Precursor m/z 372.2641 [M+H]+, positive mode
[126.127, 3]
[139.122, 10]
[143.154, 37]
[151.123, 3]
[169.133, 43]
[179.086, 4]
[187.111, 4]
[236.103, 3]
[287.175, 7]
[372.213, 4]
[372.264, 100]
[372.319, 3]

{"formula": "C22H33N3O2", "fragments": "287.175 C17H23N2O2+, 187.111 C13H15O+, 169.133 C9H17N2O+, 151.123 C9H15N2+, 143.154 C8H19N2+, 139.122 C8H15N2+", "smiles": "C1CCCN(CC(C)NC(=O)NC2c3ccccc3CC23CCOCC3)C1", "instrument": "Orbitrap ID-X", "collision_energy": "NCE 20"}
